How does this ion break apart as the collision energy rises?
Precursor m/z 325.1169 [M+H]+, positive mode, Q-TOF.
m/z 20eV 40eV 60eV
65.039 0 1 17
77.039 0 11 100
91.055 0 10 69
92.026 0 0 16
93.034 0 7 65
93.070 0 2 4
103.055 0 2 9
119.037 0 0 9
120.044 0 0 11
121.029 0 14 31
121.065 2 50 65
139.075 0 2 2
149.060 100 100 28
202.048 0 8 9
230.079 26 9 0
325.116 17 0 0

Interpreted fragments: 230.079 C11H11F3NO+; 149.060 C9H9O2+; 121.065 C8H9O+; 121.029 C7H5O2+; 120.044 C7H6NO+; 93.034 C6H5O+; 92.026 C6H4O+; 91.055 C7H7+. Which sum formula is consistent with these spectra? C16H15F3N2O2. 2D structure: CCOc1cccc(C(=O)N(CC(F)(F)F)c2ccccn2)c1.
